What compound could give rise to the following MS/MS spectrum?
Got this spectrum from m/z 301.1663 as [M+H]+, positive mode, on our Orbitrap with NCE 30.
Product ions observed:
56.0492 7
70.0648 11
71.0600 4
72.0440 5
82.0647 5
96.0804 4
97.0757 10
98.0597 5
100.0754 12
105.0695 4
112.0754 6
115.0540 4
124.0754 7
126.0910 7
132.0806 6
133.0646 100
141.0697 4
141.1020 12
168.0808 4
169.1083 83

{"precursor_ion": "C16H21N4O2+", "fragments": "169.1083 C7H13N4O+; 133.0646 C9H9O+; 100.0754 C5H10NO+; 70.0648 C4H8N+; 56.0492 C3H6N+", "formula": "C16H20N4O2", "groups": "alcohol; tertiary amine; benzene ring; morpholine", "smiles": "c1cccc2c1C(O)C(n1cc(CN3CCOCC3)nn1)C2"}
